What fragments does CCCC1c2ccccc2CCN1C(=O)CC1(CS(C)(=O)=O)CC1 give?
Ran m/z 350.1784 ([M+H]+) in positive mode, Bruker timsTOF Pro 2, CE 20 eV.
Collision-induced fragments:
117.0702[6] | 147.0478[11] | 159.1172[9] | 175.0429[13] | 176.1438[43] | 202.1231[19] | 270.1858[27] | 350.1792[100]
Ion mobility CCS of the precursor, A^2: 183.0
